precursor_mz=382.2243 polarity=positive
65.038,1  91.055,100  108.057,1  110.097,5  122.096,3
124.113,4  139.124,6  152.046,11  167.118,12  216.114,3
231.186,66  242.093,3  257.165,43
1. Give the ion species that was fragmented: [M+H]+
2. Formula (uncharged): C21H27N5O2
3. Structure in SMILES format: COc1nccc(NC(=O)N2CCC3(CCN(Cc4ccccc4)CC3)C2)n1
4. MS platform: Bruker timsTOF Pro 2
5. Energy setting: 40 eV
6. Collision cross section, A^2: 198.1
